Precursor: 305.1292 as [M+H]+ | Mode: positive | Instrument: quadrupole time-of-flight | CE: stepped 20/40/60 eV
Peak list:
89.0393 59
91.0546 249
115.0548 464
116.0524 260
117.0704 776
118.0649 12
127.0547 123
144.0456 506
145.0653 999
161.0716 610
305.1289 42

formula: C19H16N2O2
smiles: C(C#N)c1ccc(C(=O)NCCc2cc3ccccc3o2)cc1
